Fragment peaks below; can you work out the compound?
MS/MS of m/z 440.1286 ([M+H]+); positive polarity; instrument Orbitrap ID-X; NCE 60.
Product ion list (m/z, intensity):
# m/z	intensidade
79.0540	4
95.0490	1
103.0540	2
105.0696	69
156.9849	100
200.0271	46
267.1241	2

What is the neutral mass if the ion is [M+H]+? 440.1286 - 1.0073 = 439.1213 Da.
Taking C22H19ClFN5O2 from the 120 candidates at 5 ppm (+0.4 ppm error, RDBE 15).
The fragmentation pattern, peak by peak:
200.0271 C9H8ClFNO+, loss of C13H12N4O
156.9849 C7H3ClFO+, loss of C15H17N5O
105.0696 C8H9+, loss of C14H11ClFN5O2
79.0540 C6H7+, loss of C16H13ClFN5O2
Solution: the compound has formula C22H19ClFN5O2 and SMILES Cc1cccc(Cn2cnc3c(cnn3CCNC(=O)c3c(F)cccc3Cl)c2=O)c1.
